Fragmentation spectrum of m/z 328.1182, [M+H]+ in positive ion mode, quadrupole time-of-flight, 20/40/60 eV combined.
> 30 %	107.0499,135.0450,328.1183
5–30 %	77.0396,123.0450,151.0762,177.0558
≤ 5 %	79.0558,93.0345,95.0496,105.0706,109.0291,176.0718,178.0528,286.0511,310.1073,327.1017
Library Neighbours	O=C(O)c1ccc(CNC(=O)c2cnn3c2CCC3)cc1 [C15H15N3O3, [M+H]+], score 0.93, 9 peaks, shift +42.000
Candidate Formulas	C18H17NO5 (+0.8 ppm), C19H13N5O (-3.3 ppm), C18H18ClN3O (-8.9 ppm); 55 CHNOPSFCl formulas within 10 ppm
Formula	C18H17NO5
Fragments	310.1073 C18H16NO4+; 178.0528 C9H8NO3+; 177.0558 C10H9O3+; 151.0762 C9H11O2+; 135.0450 C8H7O2+; 123.0450 C7H7O2+; 107.0499 C7H7O+; 77.0396 C6H5+
Diagnostic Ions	77.0396 = phenyl
Name	4-{[(3,4-dihydro-2H-1,5-benzodioxepin-7-yl)formamido]methyl}benzoic acid
Smiles	O=C(O)c1ccc(CNC(=O)c2ccc3c(c2)OCCCO3)cc1
